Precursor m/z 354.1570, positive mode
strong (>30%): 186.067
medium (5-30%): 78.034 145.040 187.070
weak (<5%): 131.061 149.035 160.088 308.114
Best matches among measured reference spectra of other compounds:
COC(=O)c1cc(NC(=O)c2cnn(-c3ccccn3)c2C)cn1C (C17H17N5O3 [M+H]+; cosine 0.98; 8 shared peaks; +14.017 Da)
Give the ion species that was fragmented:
[M+H]+
Exact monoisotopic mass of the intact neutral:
353.1488
Candidate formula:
C18H19N5O3
Report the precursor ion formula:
C18H20N5O3+
Main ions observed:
186.067 C10H8N3O+; 160.088 C9H10N3+; 149.035 C7H5N2O2+; 78.034 C5H4N+
Compound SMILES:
CCOC(=O)c1cc(NC(=O)c2cnn(-c3ccccn3)c2C)cn1C
What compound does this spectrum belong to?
ethyl 1-methyl-4-[5-methyl-1-(pyridin-2-yl)-1H-pyrazole-4-amido]-1H-pyrrole-2-carboxylate
Instrument:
Bruker timsTOF Pro 2
CE:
40 eV
Collision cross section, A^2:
192.2
